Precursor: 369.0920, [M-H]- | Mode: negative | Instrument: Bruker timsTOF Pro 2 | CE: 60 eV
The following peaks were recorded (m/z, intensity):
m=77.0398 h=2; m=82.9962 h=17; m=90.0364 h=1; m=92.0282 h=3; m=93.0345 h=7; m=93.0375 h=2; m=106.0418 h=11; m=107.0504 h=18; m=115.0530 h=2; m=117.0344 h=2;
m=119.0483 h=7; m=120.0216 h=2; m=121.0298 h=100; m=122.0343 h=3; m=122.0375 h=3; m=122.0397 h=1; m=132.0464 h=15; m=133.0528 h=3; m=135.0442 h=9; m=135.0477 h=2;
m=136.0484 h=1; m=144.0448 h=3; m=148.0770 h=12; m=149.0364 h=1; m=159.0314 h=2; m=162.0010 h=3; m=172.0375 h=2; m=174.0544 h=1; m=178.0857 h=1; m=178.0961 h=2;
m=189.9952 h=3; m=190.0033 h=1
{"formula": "C19H18N2O4S", "smiles": "c1ccc(O)cc1C1CN(C(=O)Cc2coc(-c3cccs3)n2)CCO1"}
